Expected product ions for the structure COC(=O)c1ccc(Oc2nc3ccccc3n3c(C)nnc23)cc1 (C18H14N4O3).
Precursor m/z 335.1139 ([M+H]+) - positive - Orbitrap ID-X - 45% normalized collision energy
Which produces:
strong (>30%): 207.079 235.074 262.061 335.113 [C18H15N4O3+]
medium (5-30%): 222.102 234.066 250.097 303.088 [C17H11N4O2+]
